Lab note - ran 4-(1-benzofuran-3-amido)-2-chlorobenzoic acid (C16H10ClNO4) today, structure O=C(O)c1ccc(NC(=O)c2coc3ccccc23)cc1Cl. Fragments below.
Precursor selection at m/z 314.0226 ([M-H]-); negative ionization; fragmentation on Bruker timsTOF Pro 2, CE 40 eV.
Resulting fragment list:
+ [below 5%]:
131.0372, 151.9905, 216.0454, 242.0375, 270.0327
++ [5-30%]:
116.0137, 234.0559
+++ [above 30% of base peak]:
117.0344
Ion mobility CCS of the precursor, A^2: 179.4
